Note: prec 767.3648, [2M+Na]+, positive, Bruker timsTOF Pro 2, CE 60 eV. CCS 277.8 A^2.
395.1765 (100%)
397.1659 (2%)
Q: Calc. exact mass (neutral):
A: 372.1871
Q: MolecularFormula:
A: C21H28N2O2S
